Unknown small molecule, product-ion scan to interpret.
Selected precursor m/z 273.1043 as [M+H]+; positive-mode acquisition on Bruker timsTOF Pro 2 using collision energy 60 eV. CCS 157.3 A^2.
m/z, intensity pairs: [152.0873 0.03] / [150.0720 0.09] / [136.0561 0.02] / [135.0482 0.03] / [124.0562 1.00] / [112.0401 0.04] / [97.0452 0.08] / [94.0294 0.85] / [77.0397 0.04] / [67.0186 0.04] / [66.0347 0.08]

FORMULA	C15H13FN2O2
SMILES	c1(C(=O)N2CCCc3cc(F)ccc32)ncccc1O
